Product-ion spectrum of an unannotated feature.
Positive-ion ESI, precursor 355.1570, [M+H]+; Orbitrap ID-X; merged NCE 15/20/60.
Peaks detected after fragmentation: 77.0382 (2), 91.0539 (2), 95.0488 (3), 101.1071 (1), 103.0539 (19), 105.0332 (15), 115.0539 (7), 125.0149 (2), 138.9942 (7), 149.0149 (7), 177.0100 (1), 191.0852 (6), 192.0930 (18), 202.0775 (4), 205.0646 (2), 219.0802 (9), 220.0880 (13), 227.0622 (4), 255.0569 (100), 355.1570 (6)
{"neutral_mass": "354.1499", "precursor_ion": "C21H24ClN2O+", "fragments": "255.0569 C16H12ClO+; 192.0930 C15H12+; 103.0539 C8H7+", "formula": "C21H23ClN2O", "rdbe": "11", "groups": "tertiary amine; benzene ring; piperazine; aryl chloride", "smiles": "N1(C)CCN(C2=C(c3ccccc3)CCOc3cc(Cl)ccc32)CC1"}
